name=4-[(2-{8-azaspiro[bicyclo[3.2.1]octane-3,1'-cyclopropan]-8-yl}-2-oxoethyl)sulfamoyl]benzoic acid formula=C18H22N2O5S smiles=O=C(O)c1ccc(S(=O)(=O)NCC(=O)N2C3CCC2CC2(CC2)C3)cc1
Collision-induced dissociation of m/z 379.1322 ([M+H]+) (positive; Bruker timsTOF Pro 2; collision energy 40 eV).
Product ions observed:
77.0389:19 79.0547:45 82.0659:13 91.0545:9 93.0704:57 95.0861:16 96.0815:49 105.0707:3 110.0975:2 119.0868:3 121.0293:62 121.1020:53 136.1131:6 138.1288:100 139.0400:5 149.0356:22 164.1078:17 184.9914:86 214.0179:29 379.1344:2
CCS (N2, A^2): 193.2
